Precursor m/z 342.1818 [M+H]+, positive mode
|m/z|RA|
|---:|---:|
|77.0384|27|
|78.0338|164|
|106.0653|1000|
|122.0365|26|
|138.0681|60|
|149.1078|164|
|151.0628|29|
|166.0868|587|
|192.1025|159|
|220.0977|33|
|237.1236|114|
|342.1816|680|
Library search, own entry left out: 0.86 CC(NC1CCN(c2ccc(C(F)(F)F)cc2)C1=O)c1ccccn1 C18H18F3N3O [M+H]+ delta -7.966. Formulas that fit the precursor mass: C11H25ClFN7O2 (+0.9 ppm), C14H26F3N3OS (-1.0 ppm), C19H23N3O3 (+1.7 ppm), C17H28NO4P (-3.1 ppm), C13H25F2N3O5 (-5.0 ppm); 40 CHNOPSFCl formulas within 10 ppm. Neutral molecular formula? C19H23N3O3. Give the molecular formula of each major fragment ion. 166.0868 C9H12NO2+; 149.1078 C9H13N2+; 106.0653 C7H8N+. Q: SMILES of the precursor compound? c1(OC)cc(OC)cc(N2CCC(NC(C)c3ccccn3)C2=O)c1. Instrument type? Bruker timsTOF Pro 2. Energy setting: 20/40/60 eV combined. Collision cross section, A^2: 186.6.
